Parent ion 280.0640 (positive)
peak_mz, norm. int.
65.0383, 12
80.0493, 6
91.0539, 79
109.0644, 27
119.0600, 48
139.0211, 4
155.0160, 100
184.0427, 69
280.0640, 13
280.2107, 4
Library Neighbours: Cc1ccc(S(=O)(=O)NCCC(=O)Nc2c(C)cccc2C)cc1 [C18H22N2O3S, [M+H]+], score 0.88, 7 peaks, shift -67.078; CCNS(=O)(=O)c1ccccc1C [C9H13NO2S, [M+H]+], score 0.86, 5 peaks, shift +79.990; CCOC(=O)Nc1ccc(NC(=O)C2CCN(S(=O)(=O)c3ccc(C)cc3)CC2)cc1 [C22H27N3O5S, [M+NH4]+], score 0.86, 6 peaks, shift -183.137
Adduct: [M+H]+
Neutral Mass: 279.0565
Formula: C13H13NO4S
Fragments: 184.0427 C8H10NO2S+; 155.0160 C7H7O2S+; 139.0211 C7H7OS+; 91.0539 C7H7+; 80.0493 C5H6N+; 65.0383 C5H5+
Smiles: C#CC1CCN(S(=O)(=O)c2ccc(C)cc2)C(=O)O1
Instrument: Orbitrap ID-X
Collision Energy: stepped or merged NCE 15/20/60
